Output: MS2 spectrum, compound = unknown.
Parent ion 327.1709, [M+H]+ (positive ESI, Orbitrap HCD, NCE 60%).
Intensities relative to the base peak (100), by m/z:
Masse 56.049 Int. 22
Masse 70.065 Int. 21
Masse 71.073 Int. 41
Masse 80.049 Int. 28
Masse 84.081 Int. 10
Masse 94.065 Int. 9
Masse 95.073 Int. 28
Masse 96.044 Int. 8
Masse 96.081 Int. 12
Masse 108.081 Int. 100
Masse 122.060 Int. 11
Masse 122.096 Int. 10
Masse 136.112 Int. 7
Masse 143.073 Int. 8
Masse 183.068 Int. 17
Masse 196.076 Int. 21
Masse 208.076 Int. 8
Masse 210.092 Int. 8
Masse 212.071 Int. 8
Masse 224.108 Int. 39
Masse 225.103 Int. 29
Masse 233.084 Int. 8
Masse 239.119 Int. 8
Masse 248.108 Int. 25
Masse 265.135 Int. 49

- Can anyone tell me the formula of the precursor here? C19H23N2O3+
- Which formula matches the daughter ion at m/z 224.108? C15H14NO+
- Empirical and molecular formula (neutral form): C19H22N2O3
- double_bond_equivalents: 10
- Chemotaxonomic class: Indoles and derivatives
- Compound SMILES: CCC1=NC2CC3(C(=O)N(OC)c4ccccc43)C3CC1C2CO3
- Which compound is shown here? Humantenmine
